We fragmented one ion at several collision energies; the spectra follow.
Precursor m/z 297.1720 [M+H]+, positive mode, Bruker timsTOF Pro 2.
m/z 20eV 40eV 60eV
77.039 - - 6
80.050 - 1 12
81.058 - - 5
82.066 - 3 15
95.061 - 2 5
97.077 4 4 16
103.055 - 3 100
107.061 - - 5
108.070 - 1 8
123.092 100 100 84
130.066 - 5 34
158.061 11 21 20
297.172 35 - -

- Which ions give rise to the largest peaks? 158.061 C10H8NO+; 130.066 C9H8N+; 123.092 C7H11N2+; 97.077 C5H9N2+; 80.050 C5H6N+
- Determine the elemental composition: C17H20N4O
- Give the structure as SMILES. c12ccc(C)cc1[nH]c(C(=O)NC(C)c1cnn(C)c1C)c2
